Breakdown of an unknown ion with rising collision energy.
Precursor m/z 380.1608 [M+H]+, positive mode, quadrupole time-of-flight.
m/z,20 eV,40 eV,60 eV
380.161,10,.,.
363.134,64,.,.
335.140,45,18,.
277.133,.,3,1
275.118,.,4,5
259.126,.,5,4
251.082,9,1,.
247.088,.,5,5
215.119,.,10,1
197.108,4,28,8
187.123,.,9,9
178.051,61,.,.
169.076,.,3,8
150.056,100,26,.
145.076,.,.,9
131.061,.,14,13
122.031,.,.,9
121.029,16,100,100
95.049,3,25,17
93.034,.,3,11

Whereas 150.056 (C8H8NO2+) is the most intense fragment under gentle conditions, 121.029 (C7H5O2+) prevails under harsh ones.
{"formula": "C21H21N3O4", "name": "2-(2-oxo-2-{3'-oxo-3',4'-dihydro-1'H-spiro[cyclopentane-1,2'-quinoxalin]-1'-yl}ethoxy)benzamide", "smiles": "c1ccc2c(c1)N(C(=O)COc1ccccc1C(N)=O)C1(CCCC1)C(=O)N2"}
